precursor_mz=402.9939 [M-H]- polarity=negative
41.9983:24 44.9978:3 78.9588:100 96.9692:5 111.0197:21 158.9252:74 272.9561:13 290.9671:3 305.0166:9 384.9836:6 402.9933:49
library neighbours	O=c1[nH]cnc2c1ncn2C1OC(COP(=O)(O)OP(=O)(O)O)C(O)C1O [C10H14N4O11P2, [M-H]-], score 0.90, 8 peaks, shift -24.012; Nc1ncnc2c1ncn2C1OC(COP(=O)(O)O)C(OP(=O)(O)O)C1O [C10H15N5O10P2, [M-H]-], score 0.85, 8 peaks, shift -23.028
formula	C9H14N2O12P2
fragments	384.9836 C9H11N2O11P2-, 305.0166 C9H10N2O8P-, 158.9252 HO6P2-, 111.0197 C4H3N2O2-, 96.9692 H2O4P-, 78.9588 O3P-, 41.9983 CNO-
neutral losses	H2O (water) to 384.9836; H3O4P (phosphoric acid) to 305.0166
class	Pyrimidine ribonucleotides
groups	alcohol, phosphate, pyrimidine
smiles	C1(n2ccc(=O)[nH]c2=O)OC(COP(=O)(O)OP(=O)(O)O)C(O)C1O
name	UDP
instrument	Orbitrap ID-X, MSn scans merged into one pseudo-MS2
collision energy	stepped or merged NCE 20/30/40/60
